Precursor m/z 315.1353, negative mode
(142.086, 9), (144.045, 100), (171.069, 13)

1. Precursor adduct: [M-H]-
2. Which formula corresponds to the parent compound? C17H20N2O4
3. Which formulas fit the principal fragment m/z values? 171.069 C11H9NO-; 144.045 C9H6NO-; 142.086 C7H12NO2-
4. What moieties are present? carboxylic acid, amide, lactam, benzene ring, piperidine
5. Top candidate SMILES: O=C(O)CC1CCN(C(=O)CN2Cc3ccccc3C2=O)CC1
6. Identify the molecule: 2-{1-[2-(1-oxo-2,3-dihydro-1H-isoindol-2-yl)acetyl]piperidin-4-yl}acetic acid
7. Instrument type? Bruker timsTOF Pro 2
8. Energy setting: 60 eV
9. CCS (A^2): 182.2
